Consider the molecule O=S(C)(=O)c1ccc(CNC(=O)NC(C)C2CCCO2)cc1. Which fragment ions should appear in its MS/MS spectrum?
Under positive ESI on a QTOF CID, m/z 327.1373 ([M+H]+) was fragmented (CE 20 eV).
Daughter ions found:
30-100%:
116.107 [C6H14NO+]
5-30%:
99.081 [C6H11O+], 186.058 [C8H12NO2S+], 327.137 [C15H23N2O4S+], 169.032 [C8H9O2S+]
CCS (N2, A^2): 177.2
